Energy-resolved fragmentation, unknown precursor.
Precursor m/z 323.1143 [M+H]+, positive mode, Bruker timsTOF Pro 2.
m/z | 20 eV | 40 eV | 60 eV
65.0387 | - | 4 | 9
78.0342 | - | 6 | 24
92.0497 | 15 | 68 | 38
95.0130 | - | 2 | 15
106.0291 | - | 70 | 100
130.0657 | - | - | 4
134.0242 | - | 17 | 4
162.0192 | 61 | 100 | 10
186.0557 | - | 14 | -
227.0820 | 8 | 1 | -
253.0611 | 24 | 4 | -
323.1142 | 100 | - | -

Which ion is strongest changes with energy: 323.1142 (C17H15N4O3+) at the low end, 106.0291 (C6H4NO+) at the high end.
Annotate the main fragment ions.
253.0611 C14H9N2O3+; 162.0192 C8H4NO3+; 134.0242 C7H4NO2+; 106.0291 C6H4NO+; 92.0497 C6H6N+; 78.0342 C5H4N+
Neutral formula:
C17H14N4O3
Proposed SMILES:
N#CCCN(Cc1cccnc1)C(=O)c1ncoc1-c1ccco1
